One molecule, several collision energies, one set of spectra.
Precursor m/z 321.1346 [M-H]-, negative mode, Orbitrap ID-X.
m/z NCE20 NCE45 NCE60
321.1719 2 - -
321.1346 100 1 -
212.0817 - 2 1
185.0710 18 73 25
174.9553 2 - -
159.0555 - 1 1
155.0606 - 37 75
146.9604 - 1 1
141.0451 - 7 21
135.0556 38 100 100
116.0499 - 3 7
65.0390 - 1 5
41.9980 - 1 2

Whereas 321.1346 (C18H17N4O2-) is the most intense fragment under gentle conditions, 135.0556 (C7H7N2O-) prevails under harsh ones.
Formula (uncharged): C18H18N4O2. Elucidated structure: C(CNC(=O)c1ccc2cc[nH]c2c1)n1cnc(C2CC2)cc1=O.
